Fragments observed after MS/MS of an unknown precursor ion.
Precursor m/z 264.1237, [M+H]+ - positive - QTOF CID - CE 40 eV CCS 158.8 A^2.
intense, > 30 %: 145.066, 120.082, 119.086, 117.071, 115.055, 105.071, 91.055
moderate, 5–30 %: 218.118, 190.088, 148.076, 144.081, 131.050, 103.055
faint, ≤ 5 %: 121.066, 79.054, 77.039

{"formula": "C14H17NO4", "smiles": "c1(C2(C)CC(=O)N(CC(O)CO)C2=O)ccccc1"}
